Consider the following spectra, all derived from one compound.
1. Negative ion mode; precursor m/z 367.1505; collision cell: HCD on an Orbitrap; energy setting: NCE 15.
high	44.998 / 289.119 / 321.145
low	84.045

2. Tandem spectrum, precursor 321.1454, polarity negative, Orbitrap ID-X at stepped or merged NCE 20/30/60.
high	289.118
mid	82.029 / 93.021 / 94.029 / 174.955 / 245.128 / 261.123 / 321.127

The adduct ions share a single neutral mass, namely 322.1523 from 367.1505 as [M+HCOO]-; 322.1527 from 321.1454 as [M-H]-.
Formula: C16H22N2O5
Fragments: from the [M-H]- precursor, 289.118 C15H17N2O4-, 261.123 C14H17N2O3-, 94.029 C5H4NO-, 93.021 C5H3NO-, 82.029 C4H4NO-
Smiles: c1c(C(=O)NCCCC(=O)OC)ccnc1OC1CCOCC1
